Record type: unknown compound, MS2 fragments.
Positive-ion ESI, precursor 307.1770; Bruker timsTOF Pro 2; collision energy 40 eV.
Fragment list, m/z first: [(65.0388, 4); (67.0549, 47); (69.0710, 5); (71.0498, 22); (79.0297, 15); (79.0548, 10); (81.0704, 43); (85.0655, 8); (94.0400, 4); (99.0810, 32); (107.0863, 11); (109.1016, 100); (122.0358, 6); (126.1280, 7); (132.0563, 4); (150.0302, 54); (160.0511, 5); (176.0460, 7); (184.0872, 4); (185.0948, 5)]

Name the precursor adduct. [M+H]+. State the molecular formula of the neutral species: C15H22N4O3. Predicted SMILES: CCC1(CC)C(NC(=O)c2nccnc2C(N)=O)CC1OC.
